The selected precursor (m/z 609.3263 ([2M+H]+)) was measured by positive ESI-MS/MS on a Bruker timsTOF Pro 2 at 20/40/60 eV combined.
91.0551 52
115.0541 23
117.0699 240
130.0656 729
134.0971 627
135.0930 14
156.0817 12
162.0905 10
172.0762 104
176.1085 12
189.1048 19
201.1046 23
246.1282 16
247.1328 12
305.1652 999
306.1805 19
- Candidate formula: C20H20N2O
- What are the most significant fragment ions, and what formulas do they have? 305.1652 C20H21N2O+, 172.0762 C11H10NO+, 134.0971 C9H12N+, 130.0656 C9H8N+, 117.0699 C9H9+
- Any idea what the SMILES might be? c12ccccc1c(CCC(=O)NC1CC1c1ccccc1)c[nH]2
